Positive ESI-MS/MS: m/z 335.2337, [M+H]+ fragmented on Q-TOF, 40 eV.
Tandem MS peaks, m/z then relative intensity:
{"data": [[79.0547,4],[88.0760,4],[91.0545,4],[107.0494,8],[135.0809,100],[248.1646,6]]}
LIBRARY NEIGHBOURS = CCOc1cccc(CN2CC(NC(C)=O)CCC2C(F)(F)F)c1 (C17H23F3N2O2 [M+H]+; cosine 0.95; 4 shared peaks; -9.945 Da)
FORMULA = C19H30N2O3
PRECURSOR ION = C19H31N2O3+
FRAGMENTS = 248.1646 C15H22NO2+, 135.0809 C9H11O+, 107.0494 C7H7O+, 91.0545 C7H7+, 79.0547 C6H7+
SMILES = CCOc1cccc(CNC(=O)CCC(C)(C)N2CCOCC2)c1
